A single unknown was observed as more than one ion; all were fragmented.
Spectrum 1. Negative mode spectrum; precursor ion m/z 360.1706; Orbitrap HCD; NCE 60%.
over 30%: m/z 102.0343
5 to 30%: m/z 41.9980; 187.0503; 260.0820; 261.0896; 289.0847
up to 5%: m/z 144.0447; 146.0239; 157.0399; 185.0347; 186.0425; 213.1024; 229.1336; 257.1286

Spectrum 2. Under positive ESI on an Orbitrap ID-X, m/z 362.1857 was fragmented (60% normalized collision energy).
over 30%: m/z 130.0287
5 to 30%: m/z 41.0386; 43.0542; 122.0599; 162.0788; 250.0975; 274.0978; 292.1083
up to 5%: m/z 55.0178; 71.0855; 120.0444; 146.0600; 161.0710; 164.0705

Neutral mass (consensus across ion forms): 361.1779 from 360.1706 as [M-H]-, 361.1784 from 362.1857 as [M+H]+
FORMULA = C22H23N3O2
FRAGMENTS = from the [M+H]+ precursor, 292.1083 C17H14N3O2+; 274.0978 C17H12N3O+; 250.0975 C15H12N3O+; 162.0788 C9H10N2O+; 130.0287 C8H4NO+
SMILES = CC(C)CCN1C(=O)CCc2cc(NC(=O)c3ccc(C#N)cc3)ccc21
